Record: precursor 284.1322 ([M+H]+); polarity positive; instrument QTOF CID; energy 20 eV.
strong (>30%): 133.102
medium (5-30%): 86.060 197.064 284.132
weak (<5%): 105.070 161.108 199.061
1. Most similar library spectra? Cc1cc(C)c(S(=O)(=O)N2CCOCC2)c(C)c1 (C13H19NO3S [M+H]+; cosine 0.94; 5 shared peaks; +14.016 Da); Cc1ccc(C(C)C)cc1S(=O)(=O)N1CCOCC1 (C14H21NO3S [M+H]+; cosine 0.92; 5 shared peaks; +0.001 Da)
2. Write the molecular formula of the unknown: C14H21NO3S
3. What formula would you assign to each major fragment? 197.064 C10H13O2S+, 133.102 C10H13+, 86.060 C4H8NO+
4. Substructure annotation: sulfonamide, benzene ring, morpholine
5. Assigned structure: Cc1cc(S(=O)(=O)N2CCOCC2)c(C)c(C)c1C
6. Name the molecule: 4-(2,3,4,5-tetramethylbenzenesulfonyl)morpholine
